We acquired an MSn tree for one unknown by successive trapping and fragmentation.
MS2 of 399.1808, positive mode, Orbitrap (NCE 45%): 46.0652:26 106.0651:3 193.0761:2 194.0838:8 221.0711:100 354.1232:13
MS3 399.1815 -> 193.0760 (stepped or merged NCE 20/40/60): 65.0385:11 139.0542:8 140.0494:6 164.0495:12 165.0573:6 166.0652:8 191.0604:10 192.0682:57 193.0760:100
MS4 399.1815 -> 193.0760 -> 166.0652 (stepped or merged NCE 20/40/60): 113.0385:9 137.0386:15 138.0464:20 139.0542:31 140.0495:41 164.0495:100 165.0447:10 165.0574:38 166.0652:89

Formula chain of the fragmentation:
C24H23N4O2+ -(C11H14N2O2)-> C13H9N2+ -(CHN)-> C12H8N+
Name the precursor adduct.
[M+H]+
What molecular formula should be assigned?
C24H22N4O2
Assigned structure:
CN(C)C(=O)Cc1ccc(NC(=O)c2ccc(-n3cnc4ccccc43)cc2)cc1
